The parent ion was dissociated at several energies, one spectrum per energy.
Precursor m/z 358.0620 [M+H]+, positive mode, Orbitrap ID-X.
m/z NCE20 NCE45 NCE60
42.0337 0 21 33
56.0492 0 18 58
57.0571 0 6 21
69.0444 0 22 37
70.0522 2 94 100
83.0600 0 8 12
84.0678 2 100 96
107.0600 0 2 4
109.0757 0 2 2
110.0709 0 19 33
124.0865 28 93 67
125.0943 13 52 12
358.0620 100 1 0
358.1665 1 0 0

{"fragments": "125.0943 C6H11N3+; 124.0865 C6H10N3+; 110.0709 C5H8N3+; 83.0600 C4H7N2+", "formula": "C14H16ClN3O4S", "smiles": "CCc1nn(C)cc1NS(=O)(=O)c1cc2c(cc1Cl)OCCO2"}
